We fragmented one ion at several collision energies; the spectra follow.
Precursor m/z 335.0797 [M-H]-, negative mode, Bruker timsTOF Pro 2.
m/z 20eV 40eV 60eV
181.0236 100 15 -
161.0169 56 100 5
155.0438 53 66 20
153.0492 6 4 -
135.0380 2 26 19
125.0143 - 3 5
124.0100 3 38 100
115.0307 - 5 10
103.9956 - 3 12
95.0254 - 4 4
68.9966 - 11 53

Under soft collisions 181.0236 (C5H4F3N2O2-) leads; under hard collisions 124.0100 (C5H4N2S-) leads.
- State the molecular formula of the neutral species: C12H15F3N4O2S
- Translate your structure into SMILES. c1nc(SCC)ccc1NC(=O)NCC(=O)NCC(F)(F)F
